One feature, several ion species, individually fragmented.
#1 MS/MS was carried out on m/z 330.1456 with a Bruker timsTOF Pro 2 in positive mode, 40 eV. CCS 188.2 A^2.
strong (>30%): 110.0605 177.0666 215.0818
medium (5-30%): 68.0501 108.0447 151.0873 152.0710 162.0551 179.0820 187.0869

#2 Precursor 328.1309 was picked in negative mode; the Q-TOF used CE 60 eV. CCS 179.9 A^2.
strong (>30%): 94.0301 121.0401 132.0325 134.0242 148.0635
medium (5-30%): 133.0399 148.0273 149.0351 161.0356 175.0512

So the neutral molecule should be 329.1383 from 330.1456 as [M+H]+; 329.1382 from 328.1309 as [M-H]-.
Question: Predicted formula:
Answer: C17H19N3O4
Question: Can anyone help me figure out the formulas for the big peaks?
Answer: from the [M-H]- precursor, 149.0351 C7H5N2O2-, 134.0242 C7H4NO2-, 132.0325 C7H4N2O-, 121.0401 C6H5N2O-, 94.0301 C5H4NO-
Question: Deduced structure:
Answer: Cc1noc(C)c1CCC(=O)Nc1ccc2c(c1)NC(=O)C(C)O2
Question: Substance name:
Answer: 3-(3,5-dimethyl-1,2-oxazol-4-yl)-N-(2-methyl-3-oxo-3,4-dihydro-2H-1,4-benzoxazin-6-yl)propanamide
